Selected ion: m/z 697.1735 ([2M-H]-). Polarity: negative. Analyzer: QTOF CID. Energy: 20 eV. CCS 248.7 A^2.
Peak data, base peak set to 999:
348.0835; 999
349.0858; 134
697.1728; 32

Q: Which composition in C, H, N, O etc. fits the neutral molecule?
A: C13H17F2N3O4S
Q: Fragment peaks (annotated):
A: 348.0835 C13H16F2N3O4S-
Q: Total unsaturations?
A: 6
